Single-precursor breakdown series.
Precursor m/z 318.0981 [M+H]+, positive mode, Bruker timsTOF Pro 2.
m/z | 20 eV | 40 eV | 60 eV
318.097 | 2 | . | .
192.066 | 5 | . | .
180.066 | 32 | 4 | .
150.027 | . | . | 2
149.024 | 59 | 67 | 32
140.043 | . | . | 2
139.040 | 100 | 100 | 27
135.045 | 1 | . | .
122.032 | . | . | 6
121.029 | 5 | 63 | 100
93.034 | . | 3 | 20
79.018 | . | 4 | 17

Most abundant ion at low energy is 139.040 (C7H7O3+); at high energy it is 121.029 (C7H5O2+).
{"fragments": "180.066 C9H10NO3+; 149.024 C8H5O3+; 139.040 C7H7O3+; 121.029 C7H5O2+; 93.034 C6H5O+; 79.018 C5H3O+", "formula": "C16H15NO6", "smiles": "Cc1oc(CN(C)C(=O)c2cccc3c2OCO3)cc1C(=O)O", "name": "5-{[1-(1,3-dioxaindan-4-yl)-N-methylformamido]methyl}-2-methylfuran-3-carboxylic acid"}
